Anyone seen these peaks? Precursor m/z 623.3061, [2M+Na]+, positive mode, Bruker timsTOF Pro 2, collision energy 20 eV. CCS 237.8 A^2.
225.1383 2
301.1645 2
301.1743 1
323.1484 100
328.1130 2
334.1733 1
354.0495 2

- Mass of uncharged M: 300.1586
- What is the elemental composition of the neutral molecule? C16H20N4O2
- Exercise: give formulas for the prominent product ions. 323.1484 C16H20N4NaO2+
- SMILES: COCC1CCCN1C(=O)Cn1cc(-c2ccccc2)nn1
